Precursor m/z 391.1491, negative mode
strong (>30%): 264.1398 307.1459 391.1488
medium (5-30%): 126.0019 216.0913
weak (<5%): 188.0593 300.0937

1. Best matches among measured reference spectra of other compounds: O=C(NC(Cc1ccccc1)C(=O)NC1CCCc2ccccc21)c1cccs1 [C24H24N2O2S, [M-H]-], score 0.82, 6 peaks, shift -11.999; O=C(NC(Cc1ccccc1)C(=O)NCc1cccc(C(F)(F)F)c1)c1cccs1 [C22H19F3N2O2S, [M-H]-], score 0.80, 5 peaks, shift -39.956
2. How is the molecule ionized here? [M-H]-
3. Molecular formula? C23H24N2O2S
4. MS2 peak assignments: 307.1459 C19H19N2O2-; 264.1398 C18H18NO-; 216.0913 C12H12N2O2-; 126.0019 C5H4NOS-
5. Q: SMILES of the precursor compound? Cc1cccc(C(C)NC(=O)C(Cc2ccccc2)NC(=O)c2cccs2)c1
6. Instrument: Bruker timsTOF Pro 2
7. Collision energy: 20 eV
8. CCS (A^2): 198.8
